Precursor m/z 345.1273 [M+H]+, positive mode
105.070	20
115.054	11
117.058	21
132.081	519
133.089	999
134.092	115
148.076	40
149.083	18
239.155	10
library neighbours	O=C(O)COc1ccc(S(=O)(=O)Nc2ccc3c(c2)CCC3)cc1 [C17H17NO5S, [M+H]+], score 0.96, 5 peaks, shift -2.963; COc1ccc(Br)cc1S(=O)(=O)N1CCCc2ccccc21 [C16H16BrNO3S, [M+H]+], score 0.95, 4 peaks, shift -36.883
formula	C18H20N2O3S
rdbe	10
smiles	CC(=O)Nc1cc(S(=O)(=O)Nc2ccc3c(c2)CCC3)ccc1C
instrument	Bruker timsTOF Pro 2
collision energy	40 eV
ccs	171.8
